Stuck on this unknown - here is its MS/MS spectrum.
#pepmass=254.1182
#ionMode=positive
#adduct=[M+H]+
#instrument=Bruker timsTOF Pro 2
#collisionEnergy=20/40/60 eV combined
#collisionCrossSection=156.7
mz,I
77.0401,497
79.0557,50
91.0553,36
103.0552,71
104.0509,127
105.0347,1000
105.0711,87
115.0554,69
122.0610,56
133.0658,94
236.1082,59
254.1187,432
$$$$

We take [M+H]+, so the intact neutral weighs 254.1182 - 1.0073 = 253.1109 Da.
Of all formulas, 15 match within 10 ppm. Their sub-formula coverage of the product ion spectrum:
C13H16FNO3 -2.0 ppm, 97%
C16H15NO2 +2.5 ppm, 100%
C6H13F2N7O2 +4.1 ppm, 100%
C11H16ClN5 +5.9 ppm, 97%
C9H12FN7O +8.6 ppm, 100%
C16H15NO2 and C6H13F2N7O2 tie on the fragments. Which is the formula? C16H15NO2 (+2.5 ppm, RDBE 10).
How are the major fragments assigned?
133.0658 C9H9O+, loss of C7H7NO
105.0711 C8H9+, loss of C8H7NO2
105.0347 C7H5O+, loss of C9H11NO; benzoyl
104.0509 C7H6N+, loss of C9H10O2
77.0401 C6H5+, loss of C10H11NO2; phenyl
Matched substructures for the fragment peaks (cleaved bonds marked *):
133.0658 *C1(c2ccccc2)COC1
105.0347 *C(=O)c1ccccc1
Thus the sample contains N-(3-phenyloxetan-3-yl)benzamide (C16H15NO2), drawn as c1(C2(NC(=O)c3ccccc3)COC2)ccccc1.
